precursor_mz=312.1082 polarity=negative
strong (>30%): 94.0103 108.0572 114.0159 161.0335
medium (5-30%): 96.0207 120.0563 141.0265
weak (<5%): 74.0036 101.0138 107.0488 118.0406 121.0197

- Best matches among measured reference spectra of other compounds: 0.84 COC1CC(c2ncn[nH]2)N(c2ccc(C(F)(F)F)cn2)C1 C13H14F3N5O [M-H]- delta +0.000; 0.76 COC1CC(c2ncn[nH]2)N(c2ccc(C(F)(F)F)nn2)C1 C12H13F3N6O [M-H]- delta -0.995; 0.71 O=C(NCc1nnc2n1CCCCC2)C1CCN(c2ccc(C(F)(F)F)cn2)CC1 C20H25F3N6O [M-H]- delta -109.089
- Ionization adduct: [M-H]-
- State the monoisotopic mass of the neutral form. 313.1150
- Formulas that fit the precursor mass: C13H14F3N5O (+1.4 ppm), C10H16ClN9O (-3.7 ppm), C9H21FN5O2PS (+5.5 ppm), C13H17F2N5S (-5.7 ppm), C8H21ClN7O2P (-9.0 ppm); 38 CHNOPSFCl formulas within 10 ppm
- Write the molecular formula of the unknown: C13H14F3N5O
- Annotation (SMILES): FC(F)(F)c1ccc(NCC2CCOC2c2ncn[nH]2)nc1
- Instrument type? Bruker timsTOF Pro 2
- Energy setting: 60 eV
- CCS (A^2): 168.2
